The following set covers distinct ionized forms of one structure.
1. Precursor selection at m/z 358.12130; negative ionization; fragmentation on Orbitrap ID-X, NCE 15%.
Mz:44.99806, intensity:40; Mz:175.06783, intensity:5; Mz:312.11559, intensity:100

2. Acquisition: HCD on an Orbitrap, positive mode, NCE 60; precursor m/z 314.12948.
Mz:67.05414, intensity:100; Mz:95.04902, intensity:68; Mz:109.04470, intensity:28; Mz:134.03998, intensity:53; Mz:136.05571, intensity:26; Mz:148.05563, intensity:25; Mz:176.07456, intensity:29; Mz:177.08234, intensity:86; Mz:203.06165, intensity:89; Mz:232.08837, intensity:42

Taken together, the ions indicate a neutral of 313.1231 from 358.12130 as [M+HCOO]-, 313.1222 from 314.12948 as [M+H]+.
Formula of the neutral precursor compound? C17H16FN3O2
Identify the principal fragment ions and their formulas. from the [M+HCOO]- precursor, 312.11559 C17H15FN3O2-, 175.06783 C10H8FN2-
Please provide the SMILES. Cn1nc(-c2ccc(F)cc2)cc1C(=O)NCCc1ccoc1
